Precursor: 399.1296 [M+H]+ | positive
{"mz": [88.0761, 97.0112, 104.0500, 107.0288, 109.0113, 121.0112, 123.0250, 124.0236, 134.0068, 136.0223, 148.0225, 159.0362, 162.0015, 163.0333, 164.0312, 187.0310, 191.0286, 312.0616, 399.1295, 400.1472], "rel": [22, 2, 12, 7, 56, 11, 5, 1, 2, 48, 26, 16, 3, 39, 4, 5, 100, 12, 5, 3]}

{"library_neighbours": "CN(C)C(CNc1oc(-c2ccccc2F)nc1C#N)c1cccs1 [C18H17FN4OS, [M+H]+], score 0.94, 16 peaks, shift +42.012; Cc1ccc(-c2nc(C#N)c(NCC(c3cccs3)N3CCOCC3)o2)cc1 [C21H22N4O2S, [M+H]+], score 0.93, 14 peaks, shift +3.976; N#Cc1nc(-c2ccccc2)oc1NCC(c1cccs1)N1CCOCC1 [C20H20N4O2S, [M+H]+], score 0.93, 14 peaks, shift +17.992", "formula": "C20H19FN4O2S", "rdbe": "13", "groups": "tertiary amine; nitrile; benzene ring; morpholine; thiophene; aryl fluoride", "smiles": "N#Cc1nc(-c2ccc(F)cc2)oc1NCC(c1cccs1)N1CCOCC1", "instrument": "Bruker timsTOF Pro 2", "collision_energy": "stepped 20/40/60 eV", "ccs": "195.3"}
